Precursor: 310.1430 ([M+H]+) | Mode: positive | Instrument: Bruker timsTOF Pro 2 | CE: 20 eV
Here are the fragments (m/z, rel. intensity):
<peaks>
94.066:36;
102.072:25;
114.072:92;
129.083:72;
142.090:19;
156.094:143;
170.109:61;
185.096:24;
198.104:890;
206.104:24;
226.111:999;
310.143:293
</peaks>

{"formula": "C12H16FN7O2", "groups": "amide; tertiary amine; pyrrolidine", "smiles": "Cc1nc(CN2CC(F)CC2CNC(=O)c2c[nH]nn2)no1"}
